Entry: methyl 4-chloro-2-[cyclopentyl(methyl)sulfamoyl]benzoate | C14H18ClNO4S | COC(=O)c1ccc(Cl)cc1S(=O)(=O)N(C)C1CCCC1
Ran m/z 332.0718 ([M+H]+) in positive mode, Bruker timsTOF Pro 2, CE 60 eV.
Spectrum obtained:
**+++ (above 30% of base peak)** 77.0386 [C6H5+], 111.0001 [C6H4Cl+], 125.9872, 152.9981, 169.0055 [C8H6ClO2+]
**++ (5-30%)** 75.0228 [C6H3+], 97.9921, 99.0000, 105.0703, 125.0033, 126.9957 [C6H4ClO+], 133.0656, 138.9975, 141.0105 [C7H6ClO+], 153.9822 [C7H3ClO2+], 168.0218
Collision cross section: 167.1
